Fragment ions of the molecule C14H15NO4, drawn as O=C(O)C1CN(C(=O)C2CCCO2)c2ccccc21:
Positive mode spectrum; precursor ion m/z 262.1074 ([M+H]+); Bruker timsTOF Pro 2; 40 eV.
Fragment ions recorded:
71.0494 0.76
91.0534 0.07
116.0502 0.10
118.0652 1.00
128.0484 0.03
134.0609 0.08
156.0815 0.02
162.0570 0.02
CCS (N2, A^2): 153.3
